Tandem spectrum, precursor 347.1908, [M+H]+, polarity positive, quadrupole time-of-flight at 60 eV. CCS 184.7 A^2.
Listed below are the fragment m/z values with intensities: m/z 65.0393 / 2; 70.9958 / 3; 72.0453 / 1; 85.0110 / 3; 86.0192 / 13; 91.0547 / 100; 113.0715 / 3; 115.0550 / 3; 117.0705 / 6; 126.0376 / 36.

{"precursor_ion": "C18H27N4OS+", "fragments": "126.0376 C6H8NS+; 117.0705 C9H9+; 91.0547 C7H7+", "diagnostic_ions": "91.0547 = benzyl/tropylium", "formula": "C18H26N4OS", "smiles": "Cc1nc(CNC(=O)NCC(Cc2ccccc2)N(C)C)sc1C"}
